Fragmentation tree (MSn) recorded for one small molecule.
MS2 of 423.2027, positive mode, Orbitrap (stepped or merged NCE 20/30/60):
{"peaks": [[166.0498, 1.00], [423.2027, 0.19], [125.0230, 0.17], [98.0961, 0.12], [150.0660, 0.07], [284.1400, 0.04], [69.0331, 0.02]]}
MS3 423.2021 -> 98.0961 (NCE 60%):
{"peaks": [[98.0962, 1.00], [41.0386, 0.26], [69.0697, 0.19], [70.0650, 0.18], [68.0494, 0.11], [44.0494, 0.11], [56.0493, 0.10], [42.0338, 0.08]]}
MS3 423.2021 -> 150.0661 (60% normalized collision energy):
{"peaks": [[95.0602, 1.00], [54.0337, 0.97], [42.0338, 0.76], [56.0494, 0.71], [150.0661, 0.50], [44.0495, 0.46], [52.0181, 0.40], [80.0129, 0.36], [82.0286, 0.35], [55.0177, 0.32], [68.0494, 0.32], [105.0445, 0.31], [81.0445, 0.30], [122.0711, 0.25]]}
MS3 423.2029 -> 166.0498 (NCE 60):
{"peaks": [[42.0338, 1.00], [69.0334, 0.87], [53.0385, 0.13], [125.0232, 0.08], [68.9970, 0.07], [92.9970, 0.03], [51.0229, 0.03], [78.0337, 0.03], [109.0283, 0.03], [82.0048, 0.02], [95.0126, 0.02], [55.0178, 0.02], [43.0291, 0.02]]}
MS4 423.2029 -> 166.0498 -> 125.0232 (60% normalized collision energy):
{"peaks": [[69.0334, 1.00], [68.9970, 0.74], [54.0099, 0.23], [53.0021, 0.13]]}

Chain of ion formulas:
C23H27N4O4+ -(C17H15N3O4)-> C6H12N+
C23H27N4O4+ -(C15H19N3O)-> C8H8NO3+ -(C2H3N)-> C6H5O3+
1. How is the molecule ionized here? [M+H]+
2. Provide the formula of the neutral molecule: C23H26N4O4
3. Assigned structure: COc1cc(=O)n(C)cc1C(=O)N1CCC(Cn2c(C)nc3ccccc3c2=O)CC1
